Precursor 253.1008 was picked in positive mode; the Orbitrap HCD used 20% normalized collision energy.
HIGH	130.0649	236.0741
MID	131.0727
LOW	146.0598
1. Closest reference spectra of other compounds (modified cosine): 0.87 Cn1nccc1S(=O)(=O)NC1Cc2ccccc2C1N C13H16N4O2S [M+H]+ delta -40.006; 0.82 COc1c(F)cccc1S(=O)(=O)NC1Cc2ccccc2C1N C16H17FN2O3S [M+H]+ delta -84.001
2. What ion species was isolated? [M+H]+
3. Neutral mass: 252.0932
4. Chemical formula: C12H16N2O2S
5. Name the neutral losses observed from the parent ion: H3N (ammonia) to 236.0741
6. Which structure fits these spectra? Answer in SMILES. NC1c2ccccc2CC1NS(=O)(=O)C1CC1
